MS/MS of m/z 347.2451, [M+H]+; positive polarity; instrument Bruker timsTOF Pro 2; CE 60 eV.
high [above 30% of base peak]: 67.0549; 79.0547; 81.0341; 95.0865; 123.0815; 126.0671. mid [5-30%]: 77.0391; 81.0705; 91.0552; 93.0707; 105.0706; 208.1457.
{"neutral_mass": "346.2369", "candidate_formulas": "C19H30N4O2 (+2.7 ppm), C24H30N2 (-8.9 ppm), C17H29F3N4 (+9.8 ppm); 16 CHNOPSFCl formulas within 10 ppm", "formula": "C19H30N4O2", "groups": "amide", "smiles": "Cn1nc(CC2CCCCC2NC(=O)C=C2CCCCC2)n(C)c1=O"}
